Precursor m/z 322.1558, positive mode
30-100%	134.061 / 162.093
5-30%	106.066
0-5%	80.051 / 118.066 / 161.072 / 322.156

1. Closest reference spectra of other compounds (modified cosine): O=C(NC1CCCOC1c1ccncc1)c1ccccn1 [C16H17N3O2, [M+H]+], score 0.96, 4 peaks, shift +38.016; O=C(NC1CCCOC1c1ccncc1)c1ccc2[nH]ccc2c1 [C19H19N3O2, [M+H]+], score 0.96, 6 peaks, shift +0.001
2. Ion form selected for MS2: [M+H]+
3. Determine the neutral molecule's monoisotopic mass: 321.1477
4. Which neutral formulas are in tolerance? C14H22F3N3S (-0.4 ppm), C19H19N3O2 (+2.5 ppm), C14H19F4N3O (+6.5 ppm), C13H24ClN3O4 (+9.3 ppm); 33 CHNOPSFCl formulas within 10 ppm
5. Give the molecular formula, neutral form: C19H19N3O2
6. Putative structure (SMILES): O=C(NC1CCCOC1c1ccncc1)c1cc2ccccn2c1
7. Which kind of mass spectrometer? Bruker timsTOF Pro 2
8. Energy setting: 20/40/60 eV combined
9. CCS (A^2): 181.1
